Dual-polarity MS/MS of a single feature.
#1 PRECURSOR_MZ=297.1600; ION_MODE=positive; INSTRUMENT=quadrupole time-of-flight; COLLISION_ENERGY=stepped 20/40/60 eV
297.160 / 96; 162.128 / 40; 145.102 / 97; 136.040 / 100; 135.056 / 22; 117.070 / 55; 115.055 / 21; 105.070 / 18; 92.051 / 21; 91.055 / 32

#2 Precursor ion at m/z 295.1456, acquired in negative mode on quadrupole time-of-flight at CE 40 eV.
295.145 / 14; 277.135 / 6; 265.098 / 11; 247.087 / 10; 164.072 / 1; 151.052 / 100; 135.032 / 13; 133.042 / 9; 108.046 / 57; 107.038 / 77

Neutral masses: 296.1527 from 297.1600 as [M+H]+, 296.1529 from 295.1456 as [M-H]-.
Predicted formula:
C18H20N2O2
Which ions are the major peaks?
from the [M-H]- precursor, 265.098 C16H13N2O2-; 151.052 C7H7N2O2-; 135.032 C7H5NO2-; 108.046 C6H6NO-; 107.038 C6H5NO-
Candidate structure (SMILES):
CCC1c2ccccc2CCN1C(=O)c1c[nH]c(C)cc1=O
